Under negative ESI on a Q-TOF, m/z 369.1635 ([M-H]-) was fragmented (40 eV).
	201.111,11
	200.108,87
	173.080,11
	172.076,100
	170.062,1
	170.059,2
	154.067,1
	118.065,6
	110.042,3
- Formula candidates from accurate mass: C13H25ClF2N6O2 (+3.3 ppm), C16H29F2O5P (-3.5 ppm), C21H23FN2O3 (+4.1 ppm); 75 CHNOPSFCl formulas within 10 ppm
- What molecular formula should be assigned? C21H23FN2O3
- Which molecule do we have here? methyl 1-{[(4-fluorophenyl)carbamoyl](phenyl)methyl}piperidine-4-carboxylate
- Any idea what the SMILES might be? COC(=O)C1CCN(C(C(=O)Nc2ccc(F)cc2)c2ccccc2)CC1
